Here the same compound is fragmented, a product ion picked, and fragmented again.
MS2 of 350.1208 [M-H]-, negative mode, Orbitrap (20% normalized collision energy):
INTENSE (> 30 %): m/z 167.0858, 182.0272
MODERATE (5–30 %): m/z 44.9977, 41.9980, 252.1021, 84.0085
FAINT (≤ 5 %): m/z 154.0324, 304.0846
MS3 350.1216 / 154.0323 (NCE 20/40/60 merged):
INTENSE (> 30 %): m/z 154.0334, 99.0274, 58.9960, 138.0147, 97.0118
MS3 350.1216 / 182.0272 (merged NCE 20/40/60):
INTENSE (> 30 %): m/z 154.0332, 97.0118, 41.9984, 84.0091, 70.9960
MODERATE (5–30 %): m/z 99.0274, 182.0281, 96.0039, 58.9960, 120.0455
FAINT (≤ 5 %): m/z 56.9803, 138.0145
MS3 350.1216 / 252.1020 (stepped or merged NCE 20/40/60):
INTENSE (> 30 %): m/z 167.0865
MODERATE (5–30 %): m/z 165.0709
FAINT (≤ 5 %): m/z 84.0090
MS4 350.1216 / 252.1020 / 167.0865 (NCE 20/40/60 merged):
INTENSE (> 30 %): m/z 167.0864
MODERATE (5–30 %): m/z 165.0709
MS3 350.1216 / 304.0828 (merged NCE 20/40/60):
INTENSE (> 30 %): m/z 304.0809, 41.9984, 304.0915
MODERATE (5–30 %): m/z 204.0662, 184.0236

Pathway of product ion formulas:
C21H20NO2S-, minus C14H12O gives C7H8NOS-
C21H20NO2S-, minus C13H12 gives C8H8NO2S-
C21H20NO2S-, minus C5H6S gives C16H14NO2-, minus C3H3NO2 gives C13H11-
Formula: C21H21NO2S
Smiles: Cc1ccsc1C(O)CNC(=O)C(c1ccccc1)c1ccccc1
